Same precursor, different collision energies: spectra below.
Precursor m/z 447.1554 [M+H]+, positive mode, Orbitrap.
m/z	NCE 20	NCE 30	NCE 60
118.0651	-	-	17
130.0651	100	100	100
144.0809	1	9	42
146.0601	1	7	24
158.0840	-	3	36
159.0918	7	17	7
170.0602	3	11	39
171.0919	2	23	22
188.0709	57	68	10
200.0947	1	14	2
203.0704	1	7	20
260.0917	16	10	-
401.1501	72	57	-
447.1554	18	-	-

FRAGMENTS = 401.1501 C24H21N2O4+; 260.0917 C14H14NO4+; 203.0704 C12H11O3+; 200.0947 C12H12N2O+; 188.0709 C11H10NO2+; 171.0919 C11H11N2+; 170.0602 C11H8NO+; 159.0918 C10H11N2+
FORMULA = C25H22N2O6
CLASS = Organic acids and derivatives > Carboxylic acids and derivatives > Amino acids, peptides, and analogues
SMILES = O=C(COc1ccc2c3c(c(=O)oc2c1)CCC3)NC(Cc1c[nH]c2ccccc12)C(=O)O
